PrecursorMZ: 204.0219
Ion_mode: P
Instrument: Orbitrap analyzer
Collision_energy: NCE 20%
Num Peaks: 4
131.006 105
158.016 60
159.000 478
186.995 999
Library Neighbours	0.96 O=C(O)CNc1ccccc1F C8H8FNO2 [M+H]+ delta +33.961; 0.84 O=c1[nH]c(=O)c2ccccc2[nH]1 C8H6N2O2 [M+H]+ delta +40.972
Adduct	[M+H]+
Candidate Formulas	C8H7ClFNO2 (-1.5 ppm), C6H3F2N3O3 (+1.9 ppm), C11H6ClNO (+4.1 ppm), C10H6NO2P (+5.0 ppm); 6 CHNOPSFCl formulas within 5 ppm
Formula	C8H7ClFNO2
Precursor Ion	C8H8ClFNO2+
Fragments	186.995 C8H5ClFO2+, 159.000 C7H5ClFO+, 158.016 C7H6ClFN+, 131.006 C6H5ClF+
Groups	carboxylic acid, primary amine, benzene ring, aryl fluoride, aryl chloride
Name	4-Chloro-3-fluoro-DL-phenylglycine
Smiles	NC(C(=O)O)c1ccc(Cl)c(F)c1
